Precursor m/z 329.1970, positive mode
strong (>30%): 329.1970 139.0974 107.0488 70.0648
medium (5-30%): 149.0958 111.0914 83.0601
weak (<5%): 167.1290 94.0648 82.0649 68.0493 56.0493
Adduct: [M+H]+
Candidate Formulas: C14H29FO7 (0.0 ppm), C18H24N4O2 (-0.6 ppm), C15H28ClF3N2 (+1.3 ppm), C15H30F2O3S (+4.1 ppm); 16 CHNOPSFCl formulas within 5 ppm
Formula: C18H24N4O2
Precursor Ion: C18H25N4O2+
Diagnostic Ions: 107.0488 = hydroxybenzyl; 70.0648 = pyrrolinium (proline/pyrrolidine immonium)
Smiles: CCCOc1ccc(CCC(=O)N2CCC(n3ccnn3)C2)cc1
Instrument: Orbitrap ID-X, MSn scans merged into one pseudo-MS2
Collision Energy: merged NCE 15/20/30/40/60
